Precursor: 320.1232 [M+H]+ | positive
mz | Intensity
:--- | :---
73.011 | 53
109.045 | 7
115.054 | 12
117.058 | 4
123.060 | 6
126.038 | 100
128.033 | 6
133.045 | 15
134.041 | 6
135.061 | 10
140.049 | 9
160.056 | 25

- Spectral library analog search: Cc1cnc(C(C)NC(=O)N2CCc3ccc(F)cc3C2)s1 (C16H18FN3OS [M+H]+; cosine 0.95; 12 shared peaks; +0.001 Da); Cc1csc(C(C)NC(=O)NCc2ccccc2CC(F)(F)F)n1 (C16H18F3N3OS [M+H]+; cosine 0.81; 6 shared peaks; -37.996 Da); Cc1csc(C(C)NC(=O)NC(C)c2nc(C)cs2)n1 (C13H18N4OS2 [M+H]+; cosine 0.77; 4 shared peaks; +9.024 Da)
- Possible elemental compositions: C18H22ClNS (-0.7 ppm), C16H18FN3OS (+1.4 ppm), C18H16F3NO (-7.8 ppm), C14H22ClNO5 (-8.5 ppm), C9H19F2N3O7 (-10.0 ppm); 49 CHNOPSFCl formulas within 10 ppm
- Top-ranked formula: C16H18FN3OS
- What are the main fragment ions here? 160.056 C10H7FN+, 140.049 C10H6N+, 135.061 C9H8F+, 134.041 C8H5FN+, 133.045 C9H6F+, 126.038 C6H8NS+, 115.054 C9H7+, 109.045 C7H6F+
- Interpret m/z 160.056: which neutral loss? C6H12N2OS
- What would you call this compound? 6-fluoro-N-[1-(5-methyl-1,3-thiazol-2-yl)ethyl]-1,2,3,4-tetrahydroisoquinoline-2-carboxamide
- Annotated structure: Cc1cnc(C(C)NC(=O)N2CCc3cc(F)ccc3C2)s1
- Instrument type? Bruker timsTOF Pro 2
- CE: 60 eV
- CCS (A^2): 175.9
